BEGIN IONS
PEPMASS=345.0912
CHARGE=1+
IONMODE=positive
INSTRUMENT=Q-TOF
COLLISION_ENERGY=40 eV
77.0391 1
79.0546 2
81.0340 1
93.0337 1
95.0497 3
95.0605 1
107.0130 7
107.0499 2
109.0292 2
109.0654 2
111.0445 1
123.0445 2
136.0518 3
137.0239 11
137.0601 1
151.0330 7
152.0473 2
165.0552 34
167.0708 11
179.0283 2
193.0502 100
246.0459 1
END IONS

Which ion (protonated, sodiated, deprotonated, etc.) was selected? [M+H]+
Monoisotopic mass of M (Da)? 344.0831
Formulas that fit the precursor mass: C12H19F2O7P (+0.8 ppm), C17H16N2O4S (+2.5 ppm), C16H18ClFO5 (+3.6 ppm), C14H20N2O4S2 (-7.3 ppm); 103 CHNOPSFCl formulas within 10 ppm
Formula: C17H16N2O4S
Which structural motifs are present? amide, methoxy, nitrile, benzene ring, thiophene
Give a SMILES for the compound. COc1cc(C(=O)Nc2sc(C)c(C)c2C#N)cc2c1OCCO2
